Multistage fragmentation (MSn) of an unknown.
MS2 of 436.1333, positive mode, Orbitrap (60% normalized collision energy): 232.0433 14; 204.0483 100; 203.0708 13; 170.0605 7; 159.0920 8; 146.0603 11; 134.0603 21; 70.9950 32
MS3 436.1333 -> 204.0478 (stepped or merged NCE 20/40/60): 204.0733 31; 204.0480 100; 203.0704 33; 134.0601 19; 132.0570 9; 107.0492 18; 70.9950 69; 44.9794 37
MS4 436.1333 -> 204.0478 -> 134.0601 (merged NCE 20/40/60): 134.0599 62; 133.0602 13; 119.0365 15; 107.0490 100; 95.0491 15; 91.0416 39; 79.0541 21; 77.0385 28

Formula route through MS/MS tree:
C23H22N3O4S+ -(C12H12N2O3)-> C11H10NOS+
Which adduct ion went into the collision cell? [M+H]+
Predicted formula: C23H21N3O4S
Molecular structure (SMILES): COc1ccccc1-c1nc(CC(=O)NC(Cc2c[nH]c3ccccc23)C(=O)O)cs1
Assigned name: (2S)-3-(1H-indol-3-yl)-2-{2-[2-(2-methoxyphenyl)-1,3-thiazol-4-yl]acetamido}propanoic acid
